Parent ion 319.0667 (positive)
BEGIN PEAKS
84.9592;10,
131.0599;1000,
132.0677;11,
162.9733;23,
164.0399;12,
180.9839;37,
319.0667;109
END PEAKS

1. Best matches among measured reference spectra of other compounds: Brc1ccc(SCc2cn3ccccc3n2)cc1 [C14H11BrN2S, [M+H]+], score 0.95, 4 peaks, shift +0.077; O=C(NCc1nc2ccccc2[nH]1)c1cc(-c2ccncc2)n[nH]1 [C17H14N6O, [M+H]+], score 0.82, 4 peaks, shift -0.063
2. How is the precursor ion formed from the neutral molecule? [M+H]+
3. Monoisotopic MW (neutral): 318.0594
4. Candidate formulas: C16H15ClN2OS (+0.2 ppm), C11H12F2N4O3S (-1.2 ppm), C14H14N4OS2 (-4.7 ppm); 35 CHNOPSFCl formulas within 5 ppm
5. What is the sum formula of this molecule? C16H15ClN2OS
6. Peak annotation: 131.0599 C8H7N2+
7. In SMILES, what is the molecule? Clc1ccc(OCCSCc2nc3ccccc3[nH]2)cc1
8. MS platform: Orbitrap ID-X
9. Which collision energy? NCE 30%
